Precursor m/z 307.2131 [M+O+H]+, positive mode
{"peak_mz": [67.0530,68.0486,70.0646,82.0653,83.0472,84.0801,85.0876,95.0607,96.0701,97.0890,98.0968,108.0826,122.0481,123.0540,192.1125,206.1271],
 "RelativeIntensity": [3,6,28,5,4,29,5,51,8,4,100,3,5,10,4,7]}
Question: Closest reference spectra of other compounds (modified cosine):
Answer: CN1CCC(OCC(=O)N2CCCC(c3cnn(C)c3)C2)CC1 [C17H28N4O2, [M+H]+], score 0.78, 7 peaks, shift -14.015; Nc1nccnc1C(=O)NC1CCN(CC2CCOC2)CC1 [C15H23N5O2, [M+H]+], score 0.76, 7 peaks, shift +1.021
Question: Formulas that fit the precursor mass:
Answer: C16H26N4O (+0.9 ppm), C16H34S2 (+2.5 ppm), C13H27FN4O2 (-3.1 ppm), C14H31N2O2P (-4.8 ppm), C9H23FN10 (+6.2 ppm); 7 CHNOPSFCl formulas within 10 ppm
Question: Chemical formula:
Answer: C16H26N4O
Question: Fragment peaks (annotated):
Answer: 98.0968 C6H12N+; 96.0701 C5H8N2+; 95.0607 C5H7N2+; 70.0646 C4H8N+; 68.0486 C4H6N+
Question: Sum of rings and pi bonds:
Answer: 6
Question: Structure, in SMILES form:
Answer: Cn1cc(CC(=O)N2CCC(CN3CCCCC3)C2)cn1
Question: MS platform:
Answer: Bruker timsTOF Pro 2
Question: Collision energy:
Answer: 40 eV
Question: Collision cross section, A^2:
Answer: 168.5
